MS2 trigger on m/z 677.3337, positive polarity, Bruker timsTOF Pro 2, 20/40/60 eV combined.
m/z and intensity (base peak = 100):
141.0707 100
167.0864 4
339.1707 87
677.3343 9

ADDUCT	[2M+H]+
FORMULA	C20H22N2O3
FRAGMENTS	339.1707 C20H23N2O3+; 167.0864 C13H11+; 141.0707 C11H9+
SMILES	O=C1CC(C(=O)N2CC(OCc3cccc4ccccc34)C2)CCN1
NAME	4-{3-[(naphthalen-1-yl)methoxy]azetidine-1-carbonyl}piperidin-2-one
